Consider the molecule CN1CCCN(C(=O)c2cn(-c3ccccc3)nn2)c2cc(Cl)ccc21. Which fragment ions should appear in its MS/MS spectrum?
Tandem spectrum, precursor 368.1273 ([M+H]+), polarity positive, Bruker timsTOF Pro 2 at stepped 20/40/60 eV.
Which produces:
202.111 15
213.103 17
234.086 15
237.080 18
248.116 14
274.099 27
276.115 64
289.122 17
290.129 23
304.145 84
305.153 100
368.129 16 C19H19ClN5O+
Collision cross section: 186.7
